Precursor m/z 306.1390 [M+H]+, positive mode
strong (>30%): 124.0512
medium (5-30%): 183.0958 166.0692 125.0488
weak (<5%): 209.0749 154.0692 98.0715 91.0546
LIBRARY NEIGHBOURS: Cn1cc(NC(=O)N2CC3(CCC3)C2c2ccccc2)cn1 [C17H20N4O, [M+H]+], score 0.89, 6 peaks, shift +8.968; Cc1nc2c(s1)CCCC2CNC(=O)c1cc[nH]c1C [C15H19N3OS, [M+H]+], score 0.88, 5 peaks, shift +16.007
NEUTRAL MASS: 305.1310
CANDIDATE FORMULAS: C14H19N5OS (+2.3 ppm), C12H21FN3O3P (+4.2 ppm), C8H21F2N5O3S (-5.2 ppm), C9H19F4N5S (+6.5 ppm), C18H21ClFN (-9.6 ppm); 27 CHNOPSFCl formulas within 10 ppm
FORMULA: C14H19N5OS
FRAGMENTS: 183.0958 C9H15N2S+, 166.0692 C9H12NS+, 124.0512 C5H6N3O+
SMILES: Cc1nc2c(s1)CCCC2CNC(=O)c1cnn(C)c1N
NAME: 5-amino-1-methyl-N-[(2-methyl-4,5,6,7-tetrahydro-1,3-benzothiazol-4-yl)methyl]-1H-pyrazole-4-carboxamide
INSTRUMENT: Bruker timsTOF Pro 2
COLLISION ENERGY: 40 eV
CCS: 171.4
